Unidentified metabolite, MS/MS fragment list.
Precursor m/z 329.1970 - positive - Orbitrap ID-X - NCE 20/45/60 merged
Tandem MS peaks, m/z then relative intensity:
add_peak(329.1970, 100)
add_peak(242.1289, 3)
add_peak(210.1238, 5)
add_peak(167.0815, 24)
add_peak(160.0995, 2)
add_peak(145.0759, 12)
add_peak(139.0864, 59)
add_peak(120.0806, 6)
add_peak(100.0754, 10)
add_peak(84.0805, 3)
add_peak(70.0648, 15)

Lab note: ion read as [M+H]+, so M = 329.1970 - 1.0073 = 328.1897 Da.
Exam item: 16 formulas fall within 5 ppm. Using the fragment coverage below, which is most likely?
C18H24N4O2 -0.6 ppm, 100%
C10H26ClFN8O -1.5 ppm, 43%
C11H21FN10O +4.1 ppm, 79%
C15H25FN4O3 -4.1 ppm, 89%
Note: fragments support C18H24N4O2 best. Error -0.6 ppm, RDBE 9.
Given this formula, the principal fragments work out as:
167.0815 C8H11N2O2+, loss of C10H14N2
145.0759 C9H9N2+, loss of C9H16N2O2
139.0864 C7H11N2O+, loss of C11H14N2O
100.0754 C5H10NO+, loss of C13H15N3O
70.0648 C4H8N+, loss of C14H17N3O2; pyrrolinium (proline/pyrrolidine immonium)
The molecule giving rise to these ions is O=C1C2CCCN2C(=O)N1CCN1CCN(c2ccccc2)CC1 (C18H24N4O2).
